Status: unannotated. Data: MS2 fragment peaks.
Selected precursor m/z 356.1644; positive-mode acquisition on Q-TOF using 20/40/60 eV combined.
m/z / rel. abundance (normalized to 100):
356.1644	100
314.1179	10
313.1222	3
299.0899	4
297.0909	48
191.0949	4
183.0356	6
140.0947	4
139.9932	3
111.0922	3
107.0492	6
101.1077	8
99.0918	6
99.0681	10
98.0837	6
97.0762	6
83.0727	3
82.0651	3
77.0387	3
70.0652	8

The [M+H]+ assignment implies a neutral mass of 356.1644 - 1.0073 = 355.1571 Da.
Filtering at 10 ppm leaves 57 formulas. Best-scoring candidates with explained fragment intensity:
C16H25N3O4S +1.5 ppm, 97%
C11H26ClN7O2S +3.9 ppm, 91%
C17H18FN7O +4.0 ppm, 92%
C10H26N7O3PS +4.4 ppm, 97%
Rather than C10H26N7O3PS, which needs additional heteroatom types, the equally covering C16H25N3O4S is selected (+1.5 ppm, RDBE 6).
How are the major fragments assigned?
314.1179 C13H20N3O4S+, loss of propene (C3H6)
297.0909 C13H17N2O4S+, loss of C3H9N
183.0356 C8H9NO2S+, loss of C8H17N2O2
107.0492 C7H7O+, loss of C9H19N3O3S
101.1077 C5H13N2+, loss of C11H13NO4S
99.0918 C5H11N2+, loss of C11H15NO4S
99.0681 C5H9NO+, loss of C11H17N2O3S
97.0762 C5H9N2+, loss of C11H17NO4S
70.0652 C4H8N+, loss of C12H18N2O4S
Structural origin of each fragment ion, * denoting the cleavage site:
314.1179 *NS(=O)(=O)c1ccc(OCC(=O)N2CCN(C)CC2)cc1
297.0909 *S(=O)(=O)c1ccc(OCC(=O)N2CCN(C)CC2)cc1
107.0492 *COc1ccc(*)cc1
101.1077 *N1CCN(C)CC1
ID: CC(C)NS(=O)(=O)c1ccc(OCC(=O)N2CCN(C)CC2)cc1  FORMULA: C16H25N3O4S
